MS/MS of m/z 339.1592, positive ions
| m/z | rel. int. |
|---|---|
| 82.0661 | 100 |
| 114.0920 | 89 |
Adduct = [M+H]+
Formula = C16H23ClN4O2
Precursor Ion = C16H24ClN4O2+
Fragments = 114.0920 C6H12NO+, 82.0661 C5H8N+
Groups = amide, methoxy, tertiary amine, pyridine, piperazine, pyrrolidine, aryl chloride
Smiles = COC1CC(C(=O)N2CCN(c3ncccc3Cl)CC2)N(C)C1
Instrument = Bruker timsTOF Pro 2
Collision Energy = 40 eV
Ccs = 182.2
